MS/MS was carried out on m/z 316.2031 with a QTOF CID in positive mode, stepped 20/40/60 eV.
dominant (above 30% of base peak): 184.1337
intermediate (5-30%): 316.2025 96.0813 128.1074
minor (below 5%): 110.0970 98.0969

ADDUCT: [M+H]+
FORMULA: C18H25N3O2
GROUPS: ester; methoxy; tertiary amine; benzene ring; piperidine; imidazole
NAME: methyl 2-methyl-3-[4-(2-methyl-1H-1,3-benzodiazol-1-yl)piperidin-1-yl]propanoate
SMILES: COC(=O)C(C)CN1CCC(n2c(C)nc3ccccc32)CC1
